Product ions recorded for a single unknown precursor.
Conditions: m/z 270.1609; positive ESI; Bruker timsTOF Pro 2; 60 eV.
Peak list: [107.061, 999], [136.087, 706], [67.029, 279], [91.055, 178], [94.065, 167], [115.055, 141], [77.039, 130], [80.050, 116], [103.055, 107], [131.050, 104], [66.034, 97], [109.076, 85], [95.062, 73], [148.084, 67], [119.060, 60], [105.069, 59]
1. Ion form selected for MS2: [M+H]+
2. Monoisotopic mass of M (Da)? 269.1528
3. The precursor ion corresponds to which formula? C16H20N3O+
4. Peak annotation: 136.087 C7H10N3+, 131.050 C9H7O+, 115.055 C9H7+, 109.076 C6H9N2+, 107.061 C6H7N2+, 103.055 C8H7+, 91.055 C7H7+, 77.039 C6H5+
5. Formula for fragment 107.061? C6H7N2+
6. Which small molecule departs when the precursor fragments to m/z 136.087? C9H10O
7. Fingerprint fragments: 91.055 = benzyl/tropylium; 77.039 = phenyl
8. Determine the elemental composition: C16H19N3O
9. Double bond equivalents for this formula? 9
10. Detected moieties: methoxy; aniline nitrogen; benzene ring; pyrimidine
11. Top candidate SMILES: COc1ccc2c(c1)CN(c1nc(C)cc(C)n1)CC2
12. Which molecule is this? 2-(4,6-dimethylpyrimidin-2-yl)-7-methoxy-1,2,3,4-tetrahydroisoquinoline
